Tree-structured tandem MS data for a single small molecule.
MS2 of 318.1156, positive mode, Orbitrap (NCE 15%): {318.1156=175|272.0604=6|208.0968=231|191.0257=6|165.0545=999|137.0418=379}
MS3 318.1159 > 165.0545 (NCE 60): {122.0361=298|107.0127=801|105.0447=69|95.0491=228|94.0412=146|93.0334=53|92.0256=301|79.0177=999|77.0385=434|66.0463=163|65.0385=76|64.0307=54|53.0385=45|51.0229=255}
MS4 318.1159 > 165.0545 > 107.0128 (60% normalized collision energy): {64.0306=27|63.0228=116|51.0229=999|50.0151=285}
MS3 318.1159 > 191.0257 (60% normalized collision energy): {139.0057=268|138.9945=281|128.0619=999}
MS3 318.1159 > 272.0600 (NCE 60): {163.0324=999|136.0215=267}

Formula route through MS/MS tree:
C17H20NO3S+ -(C8H11NS)-> C9H9O3+ -(C3H6O)-> C6H3O2+
Q: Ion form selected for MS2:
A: [M+H]+
Q: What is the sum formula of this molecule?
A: C17H19NO3S
Q: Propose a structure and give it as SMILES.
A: C(CNC(=O)c1cc(OC)cc(OC)c1)Sc1ccccc1
Q: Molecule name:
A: 3,5-dimethoxy-N-[2-(phenylsulfanyl)ethyl]benzamide
